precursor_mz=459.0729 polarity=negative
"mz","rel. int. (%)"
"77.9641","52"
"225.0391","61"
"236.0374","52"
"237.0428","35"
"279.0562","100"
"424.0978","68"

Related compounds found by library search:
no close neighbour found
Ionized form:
[M+Cl]-
Neutral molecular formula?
C18H18F2N4O4S
How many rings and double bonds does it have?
11
Resolved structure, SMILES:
COc1cc(F)cc(F)c1C1CN(c2nc3cc(S(N)(=O)=O)ccc3[nH]2)CCO1
Structure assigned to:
2-[2-(2,4-difluoro-6-methoxyphenyl)morpholin-4-yl]-1H-1,3-benzodiazole-5-sulfonamide
Which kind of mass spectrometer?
Bruker timsTOF Pro 2
Energy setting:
40 eV
CCS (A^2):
219.6
